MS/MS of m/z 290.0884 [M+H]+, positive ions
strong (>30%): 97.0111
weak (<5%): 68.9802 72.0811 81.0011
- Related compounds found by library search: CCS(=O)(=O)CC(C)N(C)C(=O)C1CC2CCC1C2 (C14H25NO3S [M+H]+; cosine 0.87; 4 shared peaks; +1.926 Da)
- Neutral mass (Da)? 289.0806
- Which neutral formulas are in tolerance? C12H19NO3S2 (+1.7 ppm), C9H20FNO4S2 (-2.3 ppm), C6H17Cl2N7O2 (-3.3 ppm); 36 CHNOPSFCl formulas within 10 ppm
- Provide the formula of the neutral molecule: C12H19NO3S2
- Which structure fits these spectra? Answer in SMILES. CCS(=O)(=O)CC(C)N(C)C(=O)Cc1cccs1
- Which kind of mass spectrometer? Bruker timsTOF Pro 2
- Energy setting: 60 eV
- CCS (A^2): 160.8
